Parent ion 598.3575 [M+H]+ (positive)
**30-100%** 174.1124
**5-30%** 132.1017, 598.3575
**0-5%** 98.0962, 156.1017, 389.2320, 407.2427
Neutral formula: C31H51NO10. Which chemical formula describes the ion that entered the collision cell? C31H52NO10+. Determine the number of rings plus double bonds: 7. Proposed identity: Mycaminosyltylonolide. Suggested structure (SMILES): CCC1OC(=O)CC(O)C(C)C(OC2OC(C)C(O)C(N(C)C)C2O)C(CC=O)CC(C)C(=O)C=CC(C)=CC1CO. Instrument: Orbitrap ID-X. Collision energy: NCE 20.
